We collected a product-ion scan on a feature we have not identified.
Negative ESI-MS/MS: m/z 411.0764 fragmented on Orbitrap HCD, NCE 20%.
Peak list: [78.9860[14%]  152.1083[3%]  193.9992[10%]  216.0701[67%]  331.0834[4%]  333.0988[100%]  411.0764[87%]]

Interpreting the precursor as [M-H]- gives M = 411.0764 + 1.0073, i.e. 412.0837 Da.
Accurate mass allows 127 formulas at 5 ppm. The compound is C16H20ClF3N2O3S (+0.4 ppm, 6 rings plus double bonds).
Can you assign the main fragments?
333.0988 C15H17ClF3N2O-, loss of CH2O2S
331.0834 C15H15ClF3N2O-, loss of CH4O2S
216.0701 C9H14NO3S-, loss of C7H5ClF3N
193.9992 C7H4ClF3N-, loss of C9H15NO3S
78.9860 CH3O2S-, loss of C15H16ClF3N2O
Parts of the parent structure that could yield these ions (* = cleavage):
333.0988 *N(CC(=O)Nc1cc(C(F)(F)F)ccc1Cl)C1CCCCC1
331.0834 *N(CC(=O)Nc1cc(C(F)(F)F)ccc1Cl)C1CCCCC1
216.0701 *C(=O)CN(C1CCCCC1)S(C)(=O)=O
193.9992 *Nc1cc(C(F)(F)F)ccc1Cl
We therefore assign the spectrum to CS(=O)(=O)N(CC(=O)Nc1cc(C(F)(F)F)ccc1Cl)C1CCCCC1, a compound of formula C16H20ClF3N2O3S.
